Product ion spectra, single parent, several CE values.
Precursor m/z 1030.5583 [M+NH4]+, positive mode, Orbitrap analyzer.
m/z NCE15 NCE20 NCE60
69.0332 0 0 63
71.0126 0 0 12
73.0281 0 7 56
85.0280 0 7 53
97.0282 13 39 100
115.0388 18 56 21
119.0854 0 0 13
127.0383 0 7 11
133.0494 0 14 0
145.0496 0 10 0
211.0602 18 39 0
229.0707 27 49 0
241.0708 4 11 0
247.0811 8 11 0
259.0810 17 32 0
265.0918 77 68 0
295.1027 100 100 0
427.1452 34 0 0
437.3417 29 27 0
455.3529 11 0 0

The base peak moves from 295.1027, C11H19O9+, at the lowest energy to 97.0282, C5H5O2+, at the highest.
1. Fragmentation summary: 455.3529 C30H47O3+; 437.3417 C30H45O2+; 295.1027 C11H19O9+; 265.0918 C10H17O8+; 259.0810 C11H15O7+; 247.0811 C10H15O7+; 229.0707 C10H13O6+; 145.0496 C6H9O4+
2. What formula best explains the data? C51H80O20
3. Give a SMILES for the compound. C=C1CCC2(C(=O)O)CCC3(C)C(=CCC4C5(C)CCC(OC6OC(COC7OCC(O)C(OC8OCC(O)C(O)C8O)C7O)C(OC7OCC(O)C(O)C7O)C(O)C6O)C(C)(C)C5CCC43C)C2C1C
